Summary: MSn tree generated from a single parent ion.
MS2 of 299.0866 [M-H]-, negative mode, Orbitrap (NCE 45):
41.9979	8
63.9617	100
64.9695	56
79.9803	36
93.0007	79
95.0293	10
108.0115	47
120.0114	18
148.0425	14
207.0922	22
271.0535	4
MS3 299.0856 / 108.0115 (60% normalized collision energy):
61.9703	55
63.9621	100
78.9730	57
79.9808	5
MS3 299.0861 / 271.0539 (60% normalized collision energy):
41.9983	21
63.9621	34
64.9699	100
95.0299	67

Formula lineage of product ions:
C13H16FN2O3S-, minus C11H10FNO gives C2H6NO2S-
C13H16FN2O3S-, minus C2H4 gives C11H12FN2O3S-
Formula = C13H17FN2O3S
Smiles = CCS(=O)(=O)NC1CCN(C(=O)c2ccc(F)cc2)C1
Name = N-[1-(4-FLUOROBENZOYL)PYRROLIDIN-3-YL]ETHANE-1-SULFONAMIDE
